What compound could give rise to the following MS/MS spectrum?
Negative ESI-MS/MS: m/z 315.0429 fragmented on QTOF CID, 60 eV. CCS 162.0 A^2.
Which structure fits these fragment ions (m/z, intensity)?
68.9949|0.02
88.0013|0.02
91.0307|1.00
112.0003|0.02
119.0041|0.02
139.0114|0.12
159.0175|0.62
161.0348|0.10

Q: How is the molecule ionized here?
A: [M-H]-
Q: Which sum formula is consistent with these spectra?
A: C13H11F3N2O2S
Q: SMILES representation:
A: O=S(=O)(Cc1ccccc1)Nc1cccc(C(F)(F)F)n1
